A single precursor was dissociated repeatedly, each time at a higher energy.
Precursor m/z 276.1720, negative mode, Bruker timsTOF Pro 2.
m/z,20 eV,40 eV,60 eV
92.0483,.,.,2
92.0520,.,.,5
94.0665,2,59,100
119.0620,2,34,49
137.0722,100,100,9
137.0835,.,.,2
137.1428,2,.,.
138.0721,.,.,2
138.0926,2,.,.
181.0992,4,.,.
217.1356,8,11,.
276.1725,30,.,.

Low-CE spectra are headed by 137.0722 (C7H9N2O-); high-CE spectra are headed by 94.0665 (C6H8N-).
{"adduct": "[M-H]-", "fragments": "217.1356 C13H17N2O-, 137.0722 C7H9N2O-, 119.0620 C7H7N2-, 94.0665 C6H8N-", "formula": "C15H23N3O2", "smiles": "Cc1cc(C)c(C(=O)NC2(CC(N)=O)CCCCC2)[nH]1"}
